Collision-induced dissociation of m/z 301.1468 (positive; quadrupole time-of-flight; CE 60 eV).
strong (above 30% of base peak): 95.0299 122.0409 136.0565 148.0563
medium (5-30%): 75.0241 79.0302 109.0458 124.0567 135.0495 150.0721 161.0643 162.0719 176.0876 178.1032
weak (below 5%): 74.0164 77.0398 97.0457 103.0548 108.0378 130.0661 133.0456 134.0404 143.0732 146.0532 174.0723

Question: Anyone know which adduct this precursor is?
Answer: [M+H]+
Question: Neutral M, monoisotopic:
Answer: 300.1386
Question: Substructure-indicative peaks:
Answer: 109.0458 = fluorobenzyl
Question: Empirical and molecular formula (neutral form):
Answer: C16H17FN4O
Question: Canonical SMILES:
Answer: O=C(NC1CCCN(c2cccc(F)c2)C1)c1cnccn1
